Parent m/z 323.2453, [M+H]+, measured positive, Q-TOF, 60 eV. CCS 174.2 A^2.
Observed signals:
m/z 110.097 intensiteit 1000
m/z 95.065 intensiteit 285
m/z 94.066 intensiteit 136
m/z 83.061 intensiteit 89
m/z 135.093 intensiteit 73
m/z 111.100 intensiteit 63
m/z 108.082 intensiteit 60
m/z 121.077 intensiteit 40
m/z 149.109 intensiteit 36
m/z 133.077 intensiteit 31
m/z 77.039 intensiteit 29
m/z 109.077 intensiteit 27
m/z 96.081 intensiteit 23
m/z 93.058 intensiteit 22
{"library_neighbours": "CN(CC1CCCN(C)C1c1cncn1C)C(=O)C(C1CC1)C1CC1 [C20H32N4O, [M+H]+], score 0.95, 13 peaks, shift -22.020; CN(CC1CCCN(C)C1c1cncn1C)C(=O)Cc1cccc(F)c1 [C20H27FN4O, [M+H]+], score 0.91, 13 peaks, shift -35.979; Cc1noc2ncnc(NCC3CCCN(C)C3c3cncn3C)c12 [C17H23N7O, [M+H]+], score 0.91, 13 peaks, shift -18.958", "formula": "C17H30N4O2", "precursor_ion": "C17H31N4O2+", "groups": "amide; alcohol; tertiary amine; piperidine; imidazole", "smiles": "CN(CC1CCCN(C)C1c1cncn1C)C(=O)CC(C)(C)O"}
